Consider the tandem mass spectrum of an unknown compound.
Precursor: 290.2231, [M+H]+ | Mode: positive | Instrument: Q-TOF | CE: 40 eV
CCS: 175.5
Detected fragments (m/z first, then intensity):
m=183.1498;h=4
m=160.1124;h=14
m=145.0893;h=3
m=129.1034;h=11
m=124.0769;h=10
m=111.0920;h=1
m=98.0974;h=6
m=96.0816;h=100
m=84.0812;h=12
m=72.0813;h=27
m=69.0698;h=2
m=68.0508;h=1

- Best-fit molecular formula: C17H27N3O
- Output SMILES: CCCNC(=O)CN1CCC(Nc2ccc(C)cc2)CC1
